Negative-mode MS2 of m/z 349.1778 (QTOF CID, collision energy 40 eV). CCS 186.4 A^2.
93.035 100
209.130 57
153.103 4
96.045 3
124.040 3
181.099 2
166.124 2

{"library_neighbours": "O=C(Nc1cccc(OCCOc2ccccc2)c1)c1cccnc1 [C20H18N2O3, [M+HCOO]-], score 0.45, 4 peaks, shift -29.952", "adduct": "[M+HCOO]-", "formula": "C17H24N2O3", "precursor_ion": "C18H25N2O5-", "smiles": "CC(NC(=O)CCOc1ccccc1)C(=O)NC1CCCC1"}
